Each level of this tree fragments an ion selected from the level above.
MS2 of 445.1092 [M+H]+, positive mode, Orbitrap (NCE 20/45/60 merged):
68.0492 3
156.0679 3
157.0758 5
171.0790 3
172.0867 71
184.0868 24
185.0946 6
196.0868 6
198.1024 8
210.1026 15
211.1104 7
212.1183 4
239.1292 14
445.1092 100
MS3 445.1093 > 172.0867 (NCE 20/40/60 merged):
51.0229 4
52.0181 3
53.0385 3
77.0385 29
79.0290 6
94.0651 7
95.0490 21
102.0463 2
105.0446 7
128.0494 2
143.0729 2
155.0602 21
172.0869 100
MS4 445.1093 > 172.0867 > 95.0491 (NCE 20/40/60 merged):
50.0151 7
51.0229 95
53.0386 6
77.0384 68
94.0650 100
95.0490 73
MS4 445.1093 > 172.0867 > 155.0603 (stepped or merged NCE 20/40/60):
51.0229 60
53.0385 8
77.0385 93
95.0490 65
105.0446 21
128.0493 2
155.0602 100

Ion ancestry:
C21H22ClN4O3S+ -(C11H12ClNO3S)-> C10H10N3+ -(H3N)-> C10H7N2+
{"formula": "C21H21ClN4O3S", "smiles": "COc1ccc(Cl)cc1S(=O)(=O)N1CCN(c2ccc(-c3ccccc3)nn2)CC1"}
